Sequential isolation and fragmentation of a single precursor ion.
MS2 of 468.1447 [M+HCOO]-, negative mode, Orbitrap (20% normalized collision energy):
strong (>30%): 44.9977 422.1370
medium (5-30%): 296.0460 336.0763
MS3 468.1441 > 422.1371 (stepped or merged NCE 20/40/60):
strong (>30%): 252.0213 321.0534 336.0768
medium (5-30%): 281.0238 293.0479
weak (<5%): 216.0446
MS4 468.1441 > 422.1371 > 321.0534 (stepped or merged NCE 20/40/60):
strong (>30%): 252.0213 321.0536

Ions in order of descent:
C23H23ClN5O4- -(CH2O2)-> C22H21ClN5O2- -(C5H11NO)-> C17H10ClN4O-
Q: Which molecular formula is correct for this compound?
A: C22H22ClN5O2
Q: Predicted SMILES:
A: CCNC(=O)CC1N=C(c2ccc(Cl)cc2)c2cc(OC)ccc2-n2c(C)nnc21
